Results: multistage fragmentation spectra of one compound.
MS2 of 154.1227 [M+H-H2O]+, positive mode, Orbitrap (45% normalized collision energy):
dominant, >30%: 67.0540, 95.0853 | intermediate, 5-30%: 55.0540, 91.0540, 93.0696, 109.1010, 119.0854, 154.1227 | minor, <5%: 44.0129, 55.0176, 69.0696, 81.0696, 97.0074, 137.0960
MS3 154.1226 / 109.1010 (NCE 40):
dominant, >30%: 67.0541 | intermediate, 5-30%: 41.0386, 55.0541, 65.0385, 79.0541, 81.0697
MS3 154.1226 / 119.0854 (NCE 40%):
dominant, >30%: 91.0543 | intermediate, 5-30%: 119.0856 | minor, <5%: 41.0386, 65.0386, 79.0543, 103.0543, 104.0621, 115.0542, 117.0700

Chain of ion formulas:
C9H16NO+, minus CH3NO gives C8H13+
C9H16NO+, minus H5NO gives C9H11+
1. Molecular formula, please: C9H17NO2
2. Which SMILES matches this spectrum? NC1CCCCC1CCC(=O)O
